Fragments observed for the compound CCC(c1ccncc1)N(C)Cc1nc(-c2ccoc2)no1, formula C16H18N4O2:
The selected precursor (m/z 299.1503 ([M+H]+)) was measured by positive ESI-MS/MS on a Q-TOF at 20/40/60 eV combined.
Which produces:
m/e:
80.050,84.081,92.050,93.058,94.065,106.065,108.081,120.080,121.040,121.077,122.084,135.092,149.072,149.108,150.116,163.123,192.077,220.109,270.112,299.151
intensity:
45,19,4,16,7,14,34,13,32,56,5,46,4,5,100,18,6,5,10,36
annotation:
C5H6N+,C5H10N+,C6H6N+,C6H7N+,C6H8N+,C7H8N+,C7H10N+,C8H10N+,C6H5N2O+,C7H9N2+,C7H10N2+,C8H11N2+,-,C9H13N2+,C9H14N2+,C10H15N2+,C9H10N3O2+,C11H14N3O2+,C14H14N4O2+,C16H19N4O2+
